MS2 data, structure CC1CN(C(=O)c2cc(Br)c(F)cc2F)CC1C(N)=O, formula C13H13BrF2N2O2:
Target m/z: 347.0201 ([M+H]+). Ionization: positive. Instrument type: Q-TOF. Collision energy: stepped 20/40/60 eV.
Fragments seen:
112.0127 (7) [C6H2F2+] 138.0559 (2) [C7H8NO2+] 190.9312 (18) [C6H2BrF2+] 218.9264 (100) [C7H2BrF2O+] 301.9985 (2) [C12H11BrF2NO+] 329.9937 (28) [C13H11BrF2NO2+] 347.0206 (20) [C13H14BrF2N2O2+]
Ion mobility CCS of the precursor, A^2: 164.8
